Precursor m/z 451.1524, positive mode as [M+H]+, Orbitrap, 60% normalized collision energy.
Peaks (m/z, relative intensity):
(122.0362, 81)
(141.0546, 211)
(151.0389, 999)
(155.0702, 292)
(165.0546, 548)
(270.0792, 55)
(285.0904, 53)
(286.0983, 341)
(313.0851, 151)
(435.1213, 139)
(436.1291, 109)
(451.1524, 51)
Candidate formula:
C24H23ClN4O3
Can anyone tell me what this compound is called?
HhAntag
Tentative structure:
COc1cc(OC)cc(C(=O)Nc2ccc(Cl)c(-c3nc4ccc(N(C)C)cc4[nH]3)c2)c1
